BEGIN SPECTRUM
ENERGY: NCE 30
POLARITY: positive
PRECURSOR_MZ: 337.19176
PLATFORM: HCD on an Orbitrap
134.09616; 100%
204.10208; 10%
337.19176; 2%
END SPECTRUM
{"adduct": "[M+H]+", "candidate_formulas": "C21H24N2O2 (+2.1 ppm), C19H29O3P (-2.8 ppm), C11H25FN8OS (-3.3 ppm); 17 CHNOPSFCl formulas within 5 ppm", "formula": "C21H24N2O2", "smiles": "Cc1ccc(NC(=O)C2CC(=O)N(c3ccc(C)cc3C)C2)c(C)c1"}
